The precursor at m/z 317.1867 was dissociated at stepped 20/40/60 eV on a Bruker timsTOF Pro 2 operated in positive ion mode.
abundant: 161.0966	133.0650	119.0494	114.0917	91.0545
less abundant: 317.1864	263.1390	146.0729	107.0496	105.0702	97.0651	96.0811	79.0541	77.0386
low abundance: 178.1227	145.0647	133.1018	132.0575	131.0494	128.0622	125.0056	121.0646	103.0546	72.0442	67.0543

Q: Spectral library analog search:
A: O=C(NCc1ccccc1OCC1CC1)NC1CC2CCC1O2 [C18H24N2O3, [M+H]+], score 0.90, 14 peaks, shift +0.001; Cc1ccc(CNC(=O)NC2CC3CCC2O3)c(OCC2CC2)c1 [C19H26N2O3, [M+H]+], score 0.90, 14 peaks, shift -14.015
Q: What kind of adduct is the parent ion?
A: [M+H]+
Q: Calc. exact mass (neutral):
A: 316.1787
Q: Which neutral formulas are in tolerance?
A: C10H26ClFN6O2 (+1.4 ppm), C18H24N2O3 (+2.3 ppm), C8H25FN8O2S (-3.5 ppm), C17H29ClO3 (-3.5 ppm), C12H25N6O2P (+5.6 ppm); 24 CHNOPSFCl formulas within 10 ppm
Q: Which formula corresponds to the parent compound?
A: C18H24N2O3
Q: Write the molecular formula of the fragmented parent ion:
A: C18H25N2O3+
Q: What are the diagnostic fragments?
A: 91.0545 = benzyl/tropylium, 77.0386 = phenyl
Q: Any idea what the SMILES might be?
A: O=C(NCc1ccccc1OC1CCC1)NC1CC2CCC1O2
